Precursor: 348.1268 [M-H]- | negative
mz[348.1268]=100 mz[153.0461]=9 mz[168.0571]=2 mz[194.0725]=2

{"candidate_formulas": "C10H19N7O7 (-1.5 ppm), C18H23NO4S (-2.0 ppm), C16H17F2N5O2 (-2.7 ppm), C17H21FN3O2P (-4.2 ppm); 34 CHNOPSFCl formulas within 5 ppm", "formula": "C16H17F2N5O2", "precursor_ion": "C16H16F2N5O2-", "smiles": "Cc1cc(C(=O)N2CCN(c3nc(C)c(F)c(=O)[nH]3)CC2)ncc1F", "instrument": "Orbitrap ID-X", "collision_energy": "NCE 20"}
